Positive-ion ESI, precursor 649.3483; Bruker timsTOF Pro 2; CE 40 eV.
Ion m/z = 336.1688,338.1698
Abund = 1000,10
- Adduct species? [2M+Na]+
- Elemental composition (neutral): C18H23N3O2
- Top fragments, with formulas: 336.1688 C18H23N3NaO2+
